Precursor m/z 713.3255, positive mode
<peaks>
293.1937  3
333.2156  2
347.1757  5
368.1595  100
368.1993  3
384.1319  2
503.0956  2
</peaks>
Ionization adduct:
[2M+Na]+
What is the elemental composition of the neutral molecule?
C18H23N3O4
MS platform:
Bruker timsTOF Pro 2
Collision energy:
20 eV
Collision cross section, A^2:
249.6
